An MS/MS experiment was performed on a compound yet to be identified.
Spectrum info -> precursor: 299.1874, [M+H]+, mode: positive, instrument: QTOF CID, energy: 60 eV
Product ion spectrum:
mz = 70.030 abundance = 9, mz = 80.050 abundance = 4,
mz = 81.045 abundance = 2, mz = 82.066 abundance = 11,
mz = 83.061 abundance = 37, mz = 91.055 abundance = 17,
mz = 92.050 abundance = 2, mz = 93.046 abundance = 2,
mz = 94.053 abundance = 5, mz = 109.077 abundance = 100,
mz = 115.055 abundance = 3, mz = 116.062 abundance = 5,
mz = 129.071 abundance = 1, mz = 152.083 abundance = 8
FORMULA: C17H22N4O
GROUPS: urea, benzene ring, pyrazole
SMILES: C1(c2ccccc2)CC(NC(=O)NC(C)c2cnn(C)c2)C1
